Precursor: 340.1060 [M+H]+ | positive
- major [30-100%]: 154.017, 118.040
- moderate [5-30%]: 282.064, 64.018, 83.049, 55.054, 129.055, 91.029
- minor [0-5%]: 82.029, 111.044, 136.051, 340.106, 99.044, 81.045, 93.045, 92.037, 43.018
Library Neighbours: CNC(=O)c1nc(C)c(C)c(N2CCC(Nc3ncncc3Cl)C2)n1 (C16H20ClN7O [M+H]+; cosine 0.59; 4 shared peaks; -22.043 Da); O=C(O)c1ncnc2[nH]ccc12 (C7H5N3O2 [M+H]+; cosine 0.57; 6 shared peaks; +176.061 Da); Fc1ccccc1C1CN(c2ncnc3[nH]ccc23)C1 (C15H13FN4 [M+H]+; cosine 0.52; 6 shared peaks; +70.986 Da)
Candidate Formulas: C15H18ClN3O4 (+0.4 ppm), C10H21ClF3N3O2S (-2.3 ppm), C9H10F5N9 (+2.3 ppm); 37 CHNOPSFCl formulas within 5 ppm
Formula: C15H18ClN3O4
Fragments: 282.064 C12H13ClN3O3+, 154.017 C6H5ClN3+, 129.055 C6H9O3+, 118.040 C6H4N3+, 111.044 C6H7O2+, 83.049 C5H7O+, 55.054 C4H7+
Rdbe: 8
Smiles: CC1(C)OC2C(n3ccc4c(Cl)ncnc43)OC(CO)C2(C)O1
Instrument: Orbitrap ID-X, MSn scans merged into one pseudo-MS2
Collision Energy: stepped or merged NCE 20/30/40/60
